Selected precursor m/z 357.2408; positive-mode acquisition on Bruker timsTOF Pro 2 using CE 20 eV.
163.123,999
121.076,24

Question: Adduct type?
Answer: [M+H]+
Question: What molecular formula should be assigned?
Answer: C19H28N6O
Question: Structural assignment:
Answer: CC(C)N(C)c1ccc(CNCC2CCn3ncc(C(N)=O)c3C2)cn1
